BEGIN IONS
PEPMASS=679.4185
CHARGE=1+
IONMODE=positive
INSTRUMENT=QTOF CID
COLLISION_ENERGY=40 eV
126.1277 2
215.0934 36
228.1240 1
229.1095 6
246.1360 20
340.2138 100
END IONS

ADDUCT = [2M+H]+
PRECURSOR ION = C38H51N10O2+
FORMULA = C19H25N5O
GROUPS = amide, tertiary amine, benzene ring, piperazine
SMILES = CN1CCN(C(=O)c2ncn(-c3ccccc3)n2)C2(CCCCC2)C1
NAME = 4-methyl-1-(1-phenyl-1H-1,2,4-triazole-3-carbonyl)-1,4-diazaspiro[5.5]undecane
